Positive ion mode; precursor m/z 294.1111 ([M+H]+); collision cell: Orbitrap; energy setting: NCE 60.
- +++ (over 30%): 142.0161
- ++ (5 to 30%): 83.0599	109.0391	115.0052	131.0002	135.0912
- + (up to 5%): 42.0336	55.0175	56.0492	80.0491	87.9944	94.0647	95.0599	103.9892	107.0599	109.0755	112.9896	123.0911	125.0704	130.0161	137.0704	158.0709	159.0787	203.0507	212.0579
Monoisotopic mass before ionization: 293.1043
What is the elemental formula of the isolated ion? C13H17ClN5O+
Base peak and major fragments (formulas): 142.0161 C5H5ClN3+, 135.0912 C8H11N2+, 109.0391 C5H5N2O+
Looking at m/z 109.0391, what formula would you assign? C5H5N2O+
Interpret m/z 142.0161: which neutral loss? C8H12N2O
Give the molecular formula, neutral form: C13H16ClN5O
Total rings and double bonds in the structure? 8
What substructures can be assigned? alcohol, aniline nitrogen, piperidine, pyrazole, pyrimidine, aryl chloride
Suggested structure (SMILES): Cn1nccc1C1(O)CCN(c2ncncc2Cl)CC1
